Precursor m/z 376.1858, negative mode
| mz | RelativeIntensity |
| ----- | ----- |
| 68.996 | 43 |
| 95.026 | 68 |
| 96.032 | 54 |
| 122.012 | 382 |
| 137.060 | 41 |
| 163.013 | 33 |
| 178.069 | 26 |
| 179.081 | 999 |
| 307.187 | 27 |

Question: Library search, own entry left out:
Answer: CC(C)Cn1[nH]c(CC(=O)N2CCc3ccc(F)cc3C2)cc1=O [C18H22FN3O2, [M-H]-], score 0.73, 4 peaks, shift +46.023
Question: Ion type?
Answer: [M-H]-
Question: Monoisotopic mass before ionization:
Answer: 377.1926
Question: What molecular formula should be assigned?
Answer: C17H26F3N3O3
Question: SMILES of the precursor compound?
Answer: CC(C)Cn1[nH]c(CC(=O)N2CCC(C(C)(O)C(F)(F)F)CC2)cc1=O
Question: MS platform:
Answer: Bruker timsTOF Pro 2
Question: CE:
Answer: 60 eV
Question: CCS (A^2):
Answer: 189.0
